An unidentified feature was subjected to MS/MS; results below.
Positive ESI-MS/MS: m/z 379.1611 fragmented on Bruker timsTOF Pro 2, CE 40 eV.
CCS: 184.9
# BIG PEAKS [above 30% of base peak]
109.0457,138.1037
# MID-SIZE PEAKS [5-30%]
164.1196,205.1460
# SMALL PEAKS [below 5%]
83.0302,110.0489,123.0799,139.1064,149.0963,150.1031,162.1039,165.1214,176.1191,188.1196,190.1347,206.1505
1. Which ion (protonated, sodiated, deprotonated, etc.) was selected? [M+H]+
2. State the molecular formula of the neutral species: C18H23FN4O2S
3. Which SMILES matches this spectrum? CC(C)c1ccnc(N2CCN(S(=O)(=O)Cc3cccc(F)c3)CC2)n1
